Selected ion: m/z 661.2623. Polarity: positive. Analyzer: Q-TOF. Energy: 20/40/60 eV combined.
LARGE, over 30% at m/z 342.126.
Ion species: [2M+Na]+
Uncharged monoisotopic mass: 319.1354
Which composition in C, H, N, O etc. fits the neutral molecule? C16H21N3O2S
Give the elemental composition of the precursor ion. C32H42N6NaO4S2+
